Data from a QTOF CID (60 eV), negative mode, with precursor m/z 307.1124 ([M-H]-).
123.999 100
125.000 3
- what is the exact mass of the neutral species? 308.1195
- What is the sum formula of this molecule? C15H20N2O3S
- The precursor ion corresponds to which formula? C15H19N2O3S-
- Proposed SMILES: C1CN(C(=O)C(C)Sc2ccc(O)cc2)CCN1C(C)=O
